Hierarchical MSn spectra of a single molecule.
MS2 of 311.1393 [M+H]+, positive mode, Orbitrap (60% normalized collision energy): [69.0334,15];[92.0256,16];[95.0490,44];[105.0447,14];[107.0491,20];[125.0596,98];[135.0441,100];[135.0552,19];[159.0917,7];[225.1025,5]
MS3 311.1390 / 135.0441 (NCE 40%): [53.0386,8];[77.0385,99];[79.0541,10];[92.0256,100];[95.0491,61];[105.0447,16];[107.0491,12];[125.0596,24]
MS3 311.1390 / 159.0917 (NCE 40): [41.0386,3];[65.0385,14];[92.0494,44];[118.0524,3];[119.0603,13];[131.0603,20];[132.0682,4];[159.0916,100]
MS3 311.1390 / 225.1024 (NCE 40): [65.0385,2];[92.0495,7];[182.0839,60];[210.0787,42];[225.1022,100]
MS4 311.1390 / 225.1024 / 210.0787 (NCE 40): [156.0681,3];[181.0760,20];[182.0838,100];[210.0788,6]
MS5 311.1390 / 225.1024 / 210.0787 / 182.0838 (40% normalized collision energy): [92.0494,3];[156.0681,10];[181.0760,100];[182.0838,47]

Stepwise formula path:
C18H19N2O3+, minus C10H12N2O gives C8H7O2+
C18H19N2O3+, minus C8H8O3 gives C10H11N2+
C18H19N2O3+, minus C4H6O2 gives C14H13N2O+, minus CH3 gives C13H10N2O+, minus CO gives C12H10N2+
1. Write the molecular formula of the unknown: C18H18N2O3
2. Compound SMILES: COc1cccc(C(=O)N2c3ccccc3NC(=O)CC2C)c1
3. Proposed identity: 5-(3-methoxybenzoyl)-4-methyl-1,3,4,5-tetrahydro-2H-1,5-benzodiazepin-2-one
